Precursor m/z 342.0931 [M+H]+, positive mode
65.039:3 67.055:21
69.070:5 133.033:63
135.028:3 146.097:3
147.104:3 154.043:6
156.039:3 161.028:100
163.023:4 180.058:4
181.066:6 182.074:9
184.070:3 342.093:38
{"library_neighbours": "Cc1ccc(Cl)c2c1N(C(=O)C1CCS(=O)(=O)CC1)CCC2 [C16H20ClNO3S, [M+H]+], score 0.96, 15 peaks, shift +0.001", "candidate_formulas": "C12H21FNO5PS (-1.1 ppm), C16H20ClNO3S (+1.7 ppm), C10H21ClN5O2PS (+4.7 ppm), C18H8FN7 (+9.7 ppm); 84 CHNOPSFCl formulas within 10 ppm", "formula": "C16H20ClNO3S", "precursor_ion": "C16H21ClNO3S+", "smiles": "Cc1cc(Cl)cc2c1N(C(=O)C1CCS(=O)(=O)CC1)CCC2", "name": "4-(6-chloro-8-methyl-1,2,3,4-tetrahydroquinoline-1-carbonyl)-1lambda6-thiane-1,1-dione", "instrument": "Bruker timsTOF Pro 2", "collision_energy": "20/40/60 eV combined", "ccs": "174.8"}
